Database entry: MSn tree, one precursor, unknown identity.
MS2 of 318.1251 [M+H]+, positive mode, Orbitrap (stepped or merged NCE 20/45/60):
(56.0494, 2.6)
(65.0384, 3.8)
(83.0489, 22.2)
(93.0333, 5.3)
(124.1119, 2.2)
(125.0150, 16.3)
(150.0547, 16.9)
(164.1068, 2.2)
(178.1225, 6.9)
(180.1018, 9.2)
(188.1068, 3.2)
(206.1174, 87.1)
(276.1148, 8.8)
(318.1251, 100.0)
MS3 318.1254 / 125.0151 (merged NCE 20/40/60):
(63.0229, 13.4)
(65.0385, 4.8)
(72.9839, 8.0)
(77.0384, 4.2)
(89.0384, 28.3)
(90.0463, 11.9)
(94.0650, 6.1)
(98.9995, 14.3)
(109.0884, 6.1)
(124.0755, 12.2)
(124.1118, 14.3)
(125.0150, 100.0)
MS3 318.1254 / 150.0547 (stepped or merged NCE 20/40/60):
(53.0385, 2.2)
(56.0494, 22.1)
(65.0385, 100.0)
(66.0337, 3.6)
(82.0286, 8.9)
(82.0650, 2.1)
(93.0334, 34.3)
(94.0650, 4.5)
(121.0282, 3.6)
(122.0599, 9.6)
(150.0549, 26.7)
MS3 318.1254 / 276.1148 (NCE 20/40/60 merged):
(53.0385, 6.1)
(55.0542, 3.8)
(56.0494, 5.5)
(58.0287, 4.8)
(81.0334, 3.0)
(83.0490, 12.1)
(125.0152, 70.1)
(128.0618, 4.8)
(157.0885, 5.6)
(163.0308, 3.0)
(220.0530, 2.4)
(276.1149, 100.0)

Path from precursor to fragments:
C18H21ClNO2+, minus C11H15NO2 gives C7H6Cl+
C18H21ClNO2+, minus C10H13Cl gives C8H8NO2+
C18H21ClNO2+, minus C2H2O gives C16H19ClNO+
1. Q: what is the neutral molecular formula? C18H20ClNO2
2. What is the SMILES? CN1C(=O)CC(c2ccc(Cl)cc2)C2=C1CC(C)(C)CC2=O
